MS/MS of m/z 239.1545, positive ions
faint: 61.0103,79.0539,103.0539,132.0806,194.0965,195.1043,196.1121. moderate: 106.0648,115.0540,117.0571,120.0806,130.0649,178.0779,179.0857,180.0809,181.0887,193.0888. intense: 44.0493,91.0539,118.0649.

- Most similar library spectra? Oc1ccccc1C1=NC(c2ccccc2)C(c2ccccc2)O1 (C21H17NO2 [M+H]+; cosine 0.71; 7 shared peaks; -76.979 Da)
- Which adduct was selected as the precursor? [M+H]+
- Which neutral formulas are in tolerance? C16H18N2 (+0.9 ppm), C6H16F2N8 (+2.6 ppm), C8H22N4O2S (+3.7 ppm); 4 CHNOPSFCl formulas within 5 ppm
- From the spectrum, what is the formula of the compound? C16H18N2
- Parent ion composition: C16H19N2+
- Any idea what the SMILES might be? CN1Cc2c(N)cccc2C(c2ccccc2)C1
- Name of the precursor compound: Nomifensine
- Instrument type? Orbitrap ID-X
- Collision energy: 60% (normalized)
